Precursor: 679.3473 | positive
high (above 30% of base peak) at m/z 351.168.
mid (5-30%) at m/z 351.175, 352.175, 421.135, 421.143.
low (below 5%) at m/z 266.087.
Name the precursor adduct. [2M+Na]+
Composition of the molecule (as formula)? C19H24N2O3
Identify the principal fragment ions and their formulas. 351.168 C19H24N2NaO3+
Instrument: Bruker timsTOF Pro 2
Collision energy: 20 eV
Collision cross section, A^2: 286.5
